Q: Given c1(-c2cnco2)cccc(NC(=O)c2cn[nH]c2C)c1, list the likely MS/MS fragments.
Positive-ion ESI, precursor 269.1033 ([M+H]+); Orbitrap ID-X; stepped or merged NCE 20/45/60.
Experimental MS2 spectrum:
42.0337,"3" "C2H4N+"
53.0384,"3"
68.0128,"3" "C3H2NO+"
82.0285,"3"
83.0601,"9" "C4H7N2+"
89.0383,"5"
91.0540,"2"
93.0571,"3" "C6H7N+"
94.0649,"5" "C6H8N+"
106.0649,"14"
109.0395,"100" "C5H5N2O+"
116.0493,"3" "C8H6N+"
118.0649,"3" "C8H8N+"
132.0443,"4"
133.0759,"7" "C8H9N2+"
134.0600,"2"
161.0709,"15" "C9H9N2O+"
211.0504,"3"
269.1033,"87" "C14H13N4O2+"
